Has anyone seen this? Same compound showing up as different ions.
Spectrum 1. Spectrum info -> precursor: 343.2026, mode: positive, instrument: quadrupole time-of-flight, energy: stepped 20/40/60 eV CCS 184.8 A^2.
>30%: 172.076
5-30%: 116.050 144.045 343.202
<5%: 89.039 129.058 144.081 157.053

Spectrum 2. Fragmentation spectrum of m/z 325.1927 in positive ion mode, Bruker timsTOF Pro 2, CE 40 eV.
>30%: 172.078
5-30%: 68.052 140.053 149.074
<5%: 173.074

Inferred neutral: 342.1953 from 343.2026 as [M+H]+; 342.1960 from 325.1927 as [M+H-H2O]+
What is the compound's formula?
C20H26N2O3
Peak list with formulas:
from the [M+H-H2O]+ precursor, 173.074 C10H9N2O+, 172.078 C11H10NO+, 68.052 C4H6N+
Q: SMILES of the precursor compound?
CCn1cc(C(=O)N2CCCC2C2COCCC2O)c2ccccc21
